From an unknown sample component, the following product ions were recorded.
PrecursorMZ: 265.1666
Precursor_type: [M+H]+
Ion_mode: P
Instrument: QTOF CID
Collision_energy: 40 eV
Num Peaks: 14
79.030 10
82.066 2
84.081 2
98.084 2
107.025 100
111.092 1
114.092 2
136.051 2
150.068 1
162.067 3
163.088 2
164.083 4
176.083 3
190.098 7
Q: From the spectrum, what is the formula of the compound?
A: C13H20N4O2
Q: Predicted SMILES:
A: COCCN1CCCN(C(=O)c2cncnc2)CC1
Q: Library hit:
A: 1-(2-methoxyethyl)-4-(pyrimidine-5-carbonyl)-1,4-diazepane
